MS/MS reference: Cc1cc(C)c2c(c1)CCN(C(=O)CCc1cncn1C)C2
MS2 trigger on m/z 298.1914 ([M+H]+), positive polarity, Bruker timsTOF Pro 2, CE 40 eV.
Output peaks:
(83.0616 3), (95.0610 100), (109.0766 27), (123.0922 5), (130.0787 3), (133.1016 25), (137.0716 58), (145.1012 15), (147.1043 2), (160.1130 5), (162.1285 31), (166.0982 9), (170.0975 4), (188.1082 4), (298.1921 35)
CCS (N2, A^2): 175.7
